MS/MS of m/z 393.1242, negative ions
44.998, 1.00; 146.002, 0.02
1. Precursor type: [M+HCOO]-
2. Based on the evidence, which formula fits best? C16H20N4O3S
3. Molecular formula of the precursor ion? C17H21N4O5S-
4. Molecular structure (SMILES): S(=O)(=O)(c1nncn1C)C1CN(C(=O)C(CC)c2ccccc2)C1
5. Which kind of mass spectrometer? Orbitrap ID-X
6. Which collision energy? 20% (normalized)
